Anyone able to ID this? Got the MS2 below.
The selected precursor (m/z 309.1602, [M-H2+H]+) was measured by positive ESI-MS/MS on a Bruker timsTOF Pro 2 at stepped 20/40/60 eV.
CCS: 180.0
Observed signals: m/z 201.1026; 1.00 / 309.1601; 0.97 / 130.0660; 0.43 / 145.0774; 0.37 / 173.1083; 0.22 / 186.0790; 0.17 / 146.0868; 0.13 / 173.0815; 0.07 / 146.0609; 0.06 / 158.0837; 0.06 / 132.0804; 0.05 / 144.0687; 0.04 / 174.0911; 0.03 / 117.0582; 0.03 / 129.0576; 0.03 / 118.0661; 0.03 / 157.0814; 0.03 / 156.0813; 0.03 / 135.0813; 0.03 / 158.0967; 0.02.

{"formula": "C19H22N2O2", "smiles": "Cc1cccc(OC(C)C(=O)Nc2cccc3c2CCNC3)c1", "name": "2-(3-methylphenoxy)-N-(1,2,3,4-tetrahydroisoquinolin-5-yl)propanamide"}
